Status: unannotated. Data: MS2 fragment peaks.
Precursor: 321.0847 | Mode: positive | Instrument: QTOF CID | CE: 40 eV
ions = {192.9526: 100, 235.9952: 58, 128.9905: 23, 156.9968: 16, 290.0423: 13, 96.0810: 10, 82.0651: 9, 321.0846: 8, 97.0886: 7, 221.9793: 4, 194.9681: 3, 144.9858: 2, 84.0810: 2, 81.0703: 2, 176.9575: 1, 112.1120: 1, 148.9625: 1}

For [M+H]+ the neutral molecule weighs 321.0847 - 1.0073 = 320.0774.
Mass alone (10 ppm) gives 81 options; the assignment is C13H18ClFN2O2S, error +4.0 ppm, RDBE 5.
The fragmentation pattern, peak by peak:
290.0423 C12H14ClFNO2S+, loss of methylamine (CH5N)
235.9952 C8H8ClFNO2S+, loss of C5H11N
192.9526 C6H3ClFO2S+, loss of C7H16N2
128.9905 C6H3ClF+, loss of C7H16N2O2S
96.0810 C6H10N+, loss of C7H9ClFNO2S
Bond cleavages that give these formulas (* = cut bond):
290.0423 *CC1CCCN(S(=O)(=O)c2cccc(Cl)c2F)C1
192.9526 *S(=O)(=O)c1cccc(Cl)c1F
128.9905 *c1cccc(Cl)c1F
96.0810 *CC1CCCN(*)C1
Answer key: {[1-(3-chloro-2-fluorobenzenesulfonyl)piperidin-3-yl]methyl}(methyl)amine (C13H18ClFN2O2S); SMILES CNCC1CCCN(S(=O)(=O)c2cccc(Cl)c2F)C1
